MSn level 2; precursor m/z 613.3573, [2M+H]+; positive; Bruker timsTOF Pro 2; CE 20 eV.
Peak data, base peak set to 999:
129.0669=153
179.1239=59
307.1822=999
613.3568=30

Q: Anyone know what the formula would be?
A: C17H23FN2O2
Q: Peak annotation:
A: 307.1822 C17H24FN2O2+, 129.0669 C5H9N2O2+
Q: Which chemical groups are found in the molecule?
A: amide, lactam, benzene ring, aryl fluoride
Q: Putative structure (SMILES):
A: CC(C)(C)CC(NC(=O)C1CCC(=O)N1)c1ccc(F)cc1
